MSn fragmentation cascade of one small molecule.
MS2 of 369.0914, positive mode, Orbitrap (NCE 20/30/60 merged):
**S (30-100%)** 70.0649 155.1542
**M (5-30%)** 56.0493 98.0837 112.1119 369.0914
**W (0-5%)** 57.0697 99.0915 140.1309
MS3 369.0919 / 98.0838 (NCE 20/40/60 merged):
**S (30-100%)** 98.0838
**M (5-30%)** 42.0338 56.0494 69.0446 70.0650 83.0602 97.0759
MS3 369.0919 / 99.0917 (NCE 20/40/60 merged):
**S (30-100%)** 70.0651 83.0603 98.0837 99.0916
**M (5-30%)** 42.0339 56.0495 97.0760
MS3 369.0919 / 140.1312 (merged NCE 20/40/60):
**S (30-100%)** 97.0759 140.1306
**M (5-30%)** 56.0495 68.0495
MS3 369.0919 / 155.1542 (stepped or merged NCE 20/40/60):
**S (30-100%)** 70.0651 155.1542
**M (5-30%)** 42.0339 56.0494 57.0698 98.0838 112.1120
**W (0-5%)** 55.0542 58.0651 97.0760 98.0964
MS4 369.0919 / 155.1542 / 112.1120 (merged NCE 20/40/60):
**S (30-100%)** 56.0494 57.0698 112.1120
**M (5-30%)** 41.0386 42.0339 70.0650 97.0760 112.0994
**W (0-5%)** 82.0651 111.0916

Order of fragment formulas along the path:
C15H22BrN4O2+, minus C10H12BrN2O2 gives C5H10N2+
C15H22BrN4O2+, minus C10H11BrN2O2 gives C5H11N2+
C15H22BrN4O2+, minus C7H6BrN2O2 gives C8H16N2+
C15H22BrN4O2+, minus C6H3BrN2O2 gives C9H19N2+, minus C2H5N gives C7H14N+
Ion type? [M+H]+
Molecular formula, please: C15H21BrN4O2
Structure, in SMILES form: CC(C)CN1CCN(Cc2nnc(-c3ccc(Br)o3)o2)CC1
